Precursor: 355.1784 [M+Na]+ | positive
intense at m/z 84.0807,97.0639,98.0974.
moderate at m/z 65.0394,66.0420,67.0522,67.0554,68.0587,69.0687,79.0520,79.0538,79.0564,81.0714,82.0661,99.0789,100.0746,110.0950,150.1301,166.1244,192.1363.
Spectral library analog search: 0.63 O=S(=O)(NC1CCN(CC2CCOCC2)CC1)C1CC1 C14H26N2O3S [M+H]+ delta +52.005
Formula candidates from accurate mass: C14H26ClFN6 (+0.1 ppm), C19H25FN2O2 (-2.5 ppm), C14H28N4O3S (+2.9 ppm), C19H28N2OS (-9.2 ppm); 27 CHNOPSFCl formulas within 10 ppm
Assigned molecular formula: C19H25FN2O2
Which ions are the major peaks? 98.0974 C6H12N+; 97.0639 C6H9O+; 84.0807 C5H10N+; 79.0538 C6H7+; 67.0554 C5H7+
Compound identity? 2-[(4-fluorophenyl)methyl]-3-({4-oxaspiro[bicyclo[3.2.0]heptane-6,1'-cyclobutan]-7-yl}amino)propanamide
Top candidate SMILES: NC(=O)C(CNC1C2CCOC2C12CCC2)Cc1ccc(F)cc1
Instrument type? Bruker timsTOF Pro 2
Collision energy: 60 eV
CCS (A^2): 180.4
